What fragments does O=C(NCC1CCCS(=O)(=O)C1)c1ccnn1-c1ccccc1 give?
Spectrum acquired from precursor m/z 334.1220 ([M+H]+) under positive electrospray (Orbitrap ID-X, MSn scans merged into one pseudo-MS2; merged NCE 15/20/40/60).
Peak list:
51.023;4 [C4H3+] 63.023;5 77.039;5 [C6H5+] 81.070;4 [C6H9+] 89.039;23 95.049;9 [C6H7O+] 104.049;4 116.049;27 128.050;5 [C9H6N+] 130.029;8 134.060;5 142.053;6 143.061;5 [C9H7N2+] 144.044;9 147.047;5 [C6H11O2S+] 153.045;4 [C10H5N2+] 163.050;6 171.055;100 [C10H7N2O+] 189.066;4 334.122;78 [C16H20N3O3S+]
